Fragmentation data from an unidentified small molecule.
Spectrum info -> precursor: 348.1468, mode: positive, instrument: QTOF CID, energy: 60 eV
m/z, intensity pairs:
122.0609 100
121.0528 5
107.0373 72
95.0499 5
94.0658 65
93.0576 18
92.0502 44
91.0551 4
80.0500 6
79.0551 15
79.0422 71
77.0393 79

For [M+H]+ the neutral molecule weighs 348.1468 - 1.0073 = 347.1395.
Mass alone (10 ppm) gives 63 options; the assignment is C19H17N5O2, error +3.7 ppm, RDBE 14.
Which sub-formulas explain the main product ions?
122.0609 C7H8NO+, loss of C12H10N4O
107.0373 C4H3N4+, loss of C15H15NO2
94.0658 C6H8N+, loss of C13H10N4O2
93.0576 C6H7N+, loss of C13H11N4O2
92.0502 C6H6N+, loss of C13H12N4O2
79.0422 C5H5N+, loss of C14H13N4O2
77.0393 C6H5+, loss of C13H13N5O2; phenyl
Fragment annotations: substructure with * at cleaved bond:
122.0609 *Cc1cccc(OC)n1
94.0658 *Cc1cccc(*)n1
93.0576 *Cc1cccc(*)n1
92.0502 *Cc1cccc(*)n1
Identified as c1cccc(-n2ncc3c(=O)n(Cc4cccc(OC)n4)cnc32)c1C (molecular formula C19H17N5O2).
